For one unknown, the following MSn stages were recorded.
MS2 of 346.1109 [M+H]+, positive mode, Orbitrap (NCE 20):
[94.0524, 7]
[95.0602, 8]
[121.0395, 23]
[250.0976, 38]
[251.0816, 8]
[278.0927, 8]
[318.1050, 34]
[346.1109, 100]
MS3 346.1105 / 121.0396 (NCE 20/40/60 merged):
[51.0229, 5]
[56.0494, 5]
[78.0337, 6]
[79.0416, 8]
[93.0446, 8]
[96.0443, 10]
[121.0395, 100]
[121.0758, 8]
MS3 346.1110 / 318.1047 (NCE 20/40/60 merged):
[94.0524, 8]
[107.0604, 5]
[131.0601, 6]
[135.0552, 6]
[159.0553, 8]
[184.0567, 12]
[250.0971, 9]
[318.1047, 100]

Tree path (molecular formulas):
C16H14F2N5O2+, minus C10H9F2N3O gives C6H5N2O+
C16H14F2N5O2+, minus N2 gives C16H14F2N3O2+
- Best-fit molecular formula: C16H13F2N5O2
- What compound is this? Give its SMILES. Cc1c(C(=O)Nc2cccnc2)nnn1-c1ccc(OC(F)F)cc1
